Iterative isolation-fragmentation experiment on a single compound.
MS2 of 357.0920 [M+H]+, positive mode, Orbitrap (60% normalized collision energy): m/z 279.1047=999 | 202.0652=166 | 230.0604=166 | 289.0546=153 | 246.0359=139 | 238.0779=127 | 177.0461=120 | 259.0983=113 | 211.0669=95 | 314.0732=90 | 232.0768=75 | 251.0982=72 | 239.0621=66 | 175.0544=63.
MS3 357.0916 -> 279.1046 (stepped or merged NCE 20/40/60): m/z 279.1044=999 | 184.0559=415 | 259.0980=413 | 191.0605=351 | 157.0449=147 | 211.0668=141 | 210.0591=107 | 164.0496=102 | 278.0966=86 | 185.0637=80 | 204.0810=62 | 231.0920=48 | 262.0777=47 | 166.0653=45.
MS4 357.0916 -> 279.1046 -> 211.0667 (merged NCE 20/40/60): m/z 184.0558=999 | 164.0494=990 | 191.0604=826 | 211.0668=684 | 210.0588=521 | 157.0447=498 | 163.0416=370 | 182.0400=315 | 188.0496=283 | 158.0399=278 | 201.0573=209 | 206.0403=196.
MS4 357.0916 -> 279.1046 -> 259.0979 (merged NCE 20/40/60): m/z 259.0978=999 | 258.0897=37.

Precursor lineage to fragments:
C18H15ClFN4O+ -(C2H3ClO)-> C16H12FN4+ -(FH)-> C16H11N4+
formula: C18H14ClFN4O
smiles: COc1cc2c(cc1F)C(c1ccccc1Cl)=NC1=C(C)NNC1=N2
